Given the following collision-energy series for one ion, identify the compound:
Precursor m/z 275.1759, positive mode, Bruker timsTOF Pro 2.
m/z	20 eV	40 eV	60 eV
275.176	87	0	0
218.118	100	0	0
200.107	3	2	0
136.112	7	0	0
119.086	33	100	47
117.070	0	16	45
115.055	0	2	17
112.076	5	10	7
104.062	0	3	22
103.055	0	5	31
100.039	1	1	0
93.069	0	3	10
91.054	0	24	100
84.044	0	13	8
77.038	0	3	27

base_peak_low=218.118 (C13H16NO2+); base_peak_high=91.054 (C7H7+)
{"adduct": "[M+H]+", "fragments": "218.118 C13H16NO2+; 119.086 C9H11+; 117.070 C9H9+; 115.055 C9H7+; 104.062 C8H8+; 103.055 C8H7+; 93.069 C7H9+; 91.054 C7H7+", "formula": "C16H22N2O2", "smiles": "CCN1CC(C(=O)NCCc2cccc(C)c2)CC1=O", "name": "1-ethyl-N-[2-(3-methylphenyl)ethyl]-5-oxopyrrolidine-3-carboxamide"}
